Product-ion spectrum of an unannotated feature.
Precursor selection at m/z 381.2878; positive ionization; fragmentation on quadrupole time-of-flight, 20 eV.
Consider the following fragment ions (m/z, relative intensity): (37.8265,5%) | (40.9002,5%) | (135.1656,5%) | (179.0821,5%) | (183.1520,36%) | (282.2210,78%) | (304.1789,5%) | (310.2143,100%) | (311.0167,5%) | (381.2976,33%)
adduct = [M+NH4]+
formula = C20H33N3O3
smiles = CN(C)C(CNC(=O)N1CCCCC1C1CCCCC1O)c1ccco1
